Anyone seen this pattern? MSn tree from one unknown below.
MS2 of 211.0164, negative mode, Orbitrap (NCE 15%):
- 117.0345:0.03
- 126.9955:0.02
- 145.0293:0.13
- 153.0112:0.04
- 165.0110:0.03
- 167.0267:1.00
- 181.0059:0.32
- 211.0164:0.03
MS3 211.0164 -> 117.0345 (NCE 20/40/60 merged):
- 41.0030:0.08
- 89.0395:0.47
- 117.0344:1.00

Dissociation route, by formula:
C10H8ClO3- -(C2H3ClO2)-> C8H5O-
Adduct: [M-H]-
Formula: C10H9ClO3
Smiles: O=C(O)C1CCOc2c(Cl)cccc21
